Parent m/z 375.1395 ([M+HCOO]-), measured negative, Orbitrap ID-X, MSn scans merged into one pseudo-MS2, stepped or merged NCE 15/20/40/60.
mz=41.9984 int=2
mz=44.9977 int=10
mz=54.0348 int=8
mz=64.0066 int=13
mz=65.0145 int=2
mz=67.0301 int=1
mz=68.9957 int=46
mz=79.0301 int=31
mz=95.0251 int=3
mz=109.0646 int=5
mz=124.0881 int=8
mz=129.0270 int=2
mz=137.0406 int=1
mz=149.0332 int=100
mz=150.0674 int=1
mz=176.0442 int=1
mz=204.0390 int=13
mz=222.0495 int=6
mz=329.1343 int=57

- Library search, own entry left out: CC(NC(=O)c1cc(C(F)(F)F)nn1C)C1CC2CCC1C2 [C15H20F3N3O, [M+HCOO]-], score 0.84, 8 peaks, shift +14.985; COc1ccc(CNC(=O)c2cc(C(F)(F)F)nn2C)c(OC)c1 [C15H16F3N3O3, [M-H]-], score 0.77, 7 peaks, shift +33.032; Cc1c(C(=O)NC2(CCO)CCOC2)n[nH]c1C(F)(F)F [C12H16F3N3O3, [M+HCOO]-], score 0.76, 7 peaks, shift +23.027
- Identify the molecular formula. C13H17F3N6O
- Which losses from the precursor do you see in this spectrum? CH2O2 (formic acid from the adduct) to 329.1343
- Rings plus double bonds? 7
- Compound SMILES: CCc1nn(C)cc1NC(=O)NCc1cc(C(F)(F)F)nn1C
